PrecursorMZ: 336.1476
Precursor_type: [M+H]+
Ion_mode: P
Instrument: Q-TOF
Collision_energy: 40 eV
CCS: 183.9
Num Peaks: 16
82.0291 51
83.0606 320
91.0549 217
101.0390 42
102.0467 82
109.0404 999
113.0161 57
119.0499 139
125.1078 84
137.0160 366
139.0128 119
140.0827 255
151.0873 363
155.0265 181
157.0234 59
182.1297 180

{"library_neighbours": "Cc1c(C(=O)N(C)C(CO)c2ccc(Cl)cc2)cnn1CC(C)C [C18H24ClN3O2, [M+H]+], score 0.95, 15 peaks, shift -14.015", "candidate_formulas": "C17H22ClN3O2 (+0.8 ppm), C10H24F2N3O5P (-5.5 ppm), C11H24ClF2N3O4 (-6.0 ppm), C10H21N7O4S (+8.2 ppm); 47 CHNOPSFCl formulas within 10 ppm", "formula": "C17H22ClN3O2", "groups": "amide; alcohol; benzene ring; pyrazole; aryl chloride", "smiles": "c1(C(=O)N(C)C(CO)c2ccc(Cl)cc2)cn(C(C)C)nc1C", "name": "N-[1-(4-chlorophenyl)-2-hydroxyethyl]-N,3-dimethyl-1-(propan-2-yl)-1H-pyrazole-4-carboxamide"}
